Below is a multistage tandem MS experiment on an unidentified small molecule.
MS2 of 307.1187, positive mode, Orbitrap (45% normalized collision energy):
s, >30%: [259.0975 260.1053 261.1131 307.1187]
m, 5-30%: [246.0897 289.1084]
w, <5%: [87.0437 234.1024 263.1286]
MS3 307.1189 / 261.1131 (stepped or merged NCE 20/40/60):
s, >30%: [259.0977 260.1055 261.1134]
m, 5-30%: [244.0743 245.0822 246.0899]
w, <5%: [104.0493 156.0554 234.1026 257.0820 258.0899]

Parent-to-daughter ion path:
C17H15N4O2+, minus CH2O2 gives C16H13N4+
1. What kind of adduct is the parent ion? [M+H]+
2. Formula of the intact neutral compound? C17H14N4O2
3. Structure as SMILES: Cc1ccc(C(=O)O)cc1Nc1nccc(-c2cccnc2)n1
